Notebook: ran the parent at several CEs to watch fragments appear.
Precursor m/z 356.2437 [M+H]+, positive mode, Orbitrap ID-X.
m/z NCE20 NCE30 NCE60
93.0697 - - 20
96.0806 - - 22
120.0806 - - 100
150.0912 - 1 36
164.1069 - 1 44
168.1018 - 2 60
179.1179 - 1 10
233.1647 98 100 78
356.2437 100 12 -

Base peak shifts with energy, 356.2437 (C20H30N5O+) first, then 120.0806 (C8H10N+) at the top of the ramp.
What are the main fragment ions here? 233.1647 C14H21N2O+, 179.1179 C10H15N2O+, 164.1069 C10H14NO+, 150.0912 C9H12NO+, 120.0806 C8H10N+, 96.0806 C6H10N+
Which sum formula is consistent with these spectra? C20H29N5O
Q: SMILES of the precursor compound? COc1c(C)cnc(CN2CCCC(N(C)c3ncc(C)cn3)C2)c1C
Compound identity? N-{1-[(4-methoxy-3,5-dimethylpyridin-2-yl)methyl]piperidin-3-yl}-N,5-dimethylpyrimidin-2-amine
